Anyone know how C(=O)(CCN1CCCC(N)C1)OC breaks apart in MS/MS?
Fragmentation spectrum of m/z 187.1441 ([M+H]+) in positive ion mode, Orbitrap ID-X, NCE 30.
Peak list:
mz_array = [87.0440, 96.0807, 113.1073, 116.0706, 138.0914, 170.1176, 187.1442]
intensity_array = [3, 68, 6, 3, 2, 100, 3]
